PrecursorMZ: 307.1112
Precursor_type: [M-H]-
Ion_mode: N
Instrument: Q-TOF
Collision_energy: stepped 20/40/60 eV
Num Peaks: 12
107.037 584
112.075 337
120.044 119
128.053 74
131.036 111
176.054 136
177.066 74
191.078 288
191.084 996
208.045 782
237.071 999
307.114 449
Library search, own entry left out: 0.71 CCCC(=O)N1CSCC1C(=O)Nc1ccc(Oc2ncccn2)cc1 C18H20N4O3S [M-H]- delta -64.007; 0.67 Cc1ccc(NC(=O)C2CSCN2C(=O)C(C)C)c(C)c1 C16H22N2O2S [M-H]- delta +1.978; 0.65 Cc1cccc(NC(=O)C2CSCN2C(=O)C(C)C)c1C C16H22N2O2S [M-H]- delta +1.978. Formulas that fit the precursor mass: C9H21N6O2PS (+0.1 ppm), C15H20N2O3S (-3.2 ppm), C15H17FN2O4 (+4.0 ppm), C8H14F2N8O3 (+9.0 ppm); 45 CHNOPSFCl formulas within 10 ppm. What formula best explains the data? C15H20N2O3S. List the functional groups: amide, methoxy, thioether, benzene ring. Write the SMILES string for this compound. COc1ccc(NC(=O)C2CSCN2C(=O)C(C)C)cc1.
